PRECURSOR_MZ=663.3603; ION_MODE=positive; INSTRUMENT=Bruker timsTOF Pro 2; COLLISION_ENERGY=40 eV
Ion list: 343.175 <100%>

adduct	[2M+Na]+
formula	C16H24N4O3
